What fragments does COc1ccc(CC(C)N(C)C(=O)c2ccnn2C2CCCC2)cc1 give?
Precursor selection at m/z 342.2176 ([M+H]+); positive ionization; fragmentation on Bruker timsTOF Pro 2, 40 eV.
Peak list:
strong (>30%): 121.0653 149.0968
medium (5-30%): 91.0546 95.0243
weak (<5%): 126.0668
Ion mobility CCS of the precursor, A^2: 177.7
